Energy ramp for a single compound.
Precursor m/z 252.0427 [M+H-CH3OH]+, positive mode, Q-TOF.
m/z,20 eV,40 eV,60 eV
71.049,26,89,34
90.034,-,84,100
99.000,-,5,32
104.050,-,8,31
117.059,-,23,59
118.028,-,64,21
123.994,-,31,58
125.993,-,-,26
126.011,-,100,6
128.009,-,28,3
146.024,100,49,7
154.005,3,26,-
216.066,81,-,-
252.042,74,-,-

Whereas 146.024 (C8H4NO2+) is the most intense fragment under gentle conditions, 90.034 (C6H4N+) prevails under harsh ones.
1. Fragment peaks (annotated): 216.066 C12H10NO3+; 154.005 C7H5ClNO+; 146.024 C8H4NO2+; 126.011 C6H5ClN+; 123.994 C6H3ClN+; 118.028 C7H4NO+; 104.050 C7H6N+; 90.034 C6H4N+
2. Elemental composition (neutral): C13H14ClNO4
3. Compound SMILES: COC(=O)c1ccc(Cl)c(NC(=O)C2CCCO2)c1
